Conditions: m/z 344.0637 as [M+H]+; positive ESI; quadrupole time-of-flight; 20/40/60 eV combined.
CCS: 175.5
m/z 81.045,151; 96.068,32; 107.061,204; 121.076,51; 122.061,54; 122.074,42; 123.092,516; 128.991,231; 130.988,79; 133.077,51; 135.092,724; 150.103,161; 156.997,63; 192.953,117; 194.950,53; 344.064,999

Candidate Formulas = C14H15ClFN3O2S (+2.0 ppm), C15H16ClFNO3P (+7.0 ppm), C14H12ClF2N3O3 (+8.4 ppm); 103 CHNOPSFCl formulas within 10 ppm
Formula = C14H15ClFN3O2S
Fragments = 150.103 C8H12N3+, 135.092 C8H11N2+, 128.991 C6H3ClF+, 107.061 C6H7N2+, 81.045 C4H5N2+
Rdbe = 8
Groups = sulfonamide, benzene ring, pyrazole, aryl fluoride, aryl chloride
Smiles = O=S(=O)(NCc1cnn2c1CCCC2)c1cc(F)ccc1Cl
